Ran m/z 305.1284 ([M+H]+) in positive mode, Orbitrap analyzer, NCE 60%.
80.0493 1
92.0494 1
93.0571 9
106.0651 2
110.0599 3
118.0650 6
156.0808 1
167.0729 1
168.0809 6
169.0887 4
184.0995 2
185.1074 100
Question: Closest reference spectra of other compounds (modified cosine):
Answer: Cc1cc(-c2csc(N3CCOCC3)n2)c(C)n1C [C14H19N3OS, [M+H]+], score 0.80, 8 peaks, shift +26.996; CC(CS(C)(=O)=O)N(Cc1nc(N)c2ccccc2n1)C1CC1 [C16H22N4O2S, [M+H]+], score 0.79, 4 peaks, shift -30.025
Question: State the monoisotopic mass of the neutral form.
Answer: 304.1212
Question: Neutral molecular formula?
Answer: C19H16N2O2
Question: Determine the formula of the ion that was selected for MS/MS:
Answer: C19H17N2O2+
Question: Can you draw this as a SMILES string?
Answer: N(C(=O)c1ccccc1O)c1ccc(Cc2ccncc2)cc1
